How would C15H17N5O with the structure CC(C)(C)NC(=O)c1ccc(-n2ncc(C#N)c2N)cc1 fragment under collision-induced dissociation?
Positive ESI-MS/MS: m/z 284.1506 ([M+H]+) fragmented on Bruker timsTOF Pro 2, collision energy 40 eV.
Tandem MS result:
131.0609[1.00]
156.0565[0.45] <C9H6N3+>
158.0719[0.98] <C9H8N3+>
168.0558[0.47] <C10H6N3+>
183.0669[0.35] <C10H7N4+>
185.0827[0.88] <C10H9N4+>
211.0620[0.88] <C11H7N4O+>
228.0887[0.65] <C11H10N5O+>
